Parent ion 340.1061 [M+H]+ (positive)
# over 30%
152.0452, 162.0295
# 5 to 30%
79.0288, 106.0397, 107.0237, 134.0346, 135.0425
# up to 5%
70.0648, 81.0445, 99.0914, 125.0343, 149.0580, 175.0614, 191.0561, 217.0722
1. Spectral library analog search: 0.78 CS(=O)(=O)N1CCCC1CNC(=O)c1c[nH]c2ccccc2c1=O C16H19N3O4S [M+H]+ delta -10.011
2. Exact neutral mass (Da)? 339.1001
3. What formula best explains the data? C13H17N5O4S
4. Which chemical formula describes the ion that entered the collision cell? C13H18N5O4S+
5. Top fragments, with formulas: 162.0295 C7H4N3O2+, 135.0425 C6H5N3O+, 134.0346 C6H4N3O+
6. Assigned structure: CS(=O)(=O)N1CCN(C(=O)c2cnc3[nH]c(=O)[nH]c3c2)CC1C
7. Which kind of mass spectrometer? Orbitrap ID-X
8. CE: NCE 60%
